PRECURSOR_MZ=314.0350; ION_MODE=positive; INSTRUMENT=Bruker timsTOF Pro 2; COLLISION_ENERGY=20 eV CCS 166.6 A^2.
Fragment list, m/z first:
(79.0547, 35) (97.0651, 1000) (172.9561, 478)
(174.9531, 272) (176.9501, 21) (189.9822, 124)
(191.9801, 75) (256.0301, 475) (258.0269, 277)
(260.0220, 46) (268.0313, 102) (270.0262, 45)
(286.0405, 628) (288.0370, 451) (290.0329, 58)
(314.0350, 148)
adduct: [M+H-CH3OH]+
formula: C15H17Cl2NO4
smiles: COC(=O)C1(CNC(=O)c2cc(Cl)ccc2Cl)CCOCC1
